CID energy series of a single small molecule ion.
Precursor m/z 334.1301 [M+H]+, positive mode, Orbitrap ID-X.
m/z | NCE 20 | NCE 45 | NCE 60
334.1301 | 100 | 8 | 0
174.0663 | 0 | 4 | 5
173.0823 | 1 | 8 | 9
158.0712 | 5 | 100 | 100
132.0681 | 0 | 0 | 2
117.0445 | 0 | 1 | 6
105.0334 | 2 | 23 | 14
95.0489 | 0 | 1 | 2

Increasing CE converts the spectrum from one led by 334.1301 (C18H16N5O2+) to one led by 158.0712 (C9H8N3+).
1. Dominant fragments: 158.0712 C9H8N3+; 105.0334 C7H5O+
2. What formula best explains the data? C18H15N5O2
3. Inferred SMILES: Cn1cnc2cc(-c3noc(CNC(=O)c4ccccc4)n3)ccc21
4. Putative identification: N-{[3-(1-METHYL-1H-1,3-BENZODIAZOL-5-YL)-1,2,4-OXADIAZOL-5-YL]METHYL}BENZAMIDE
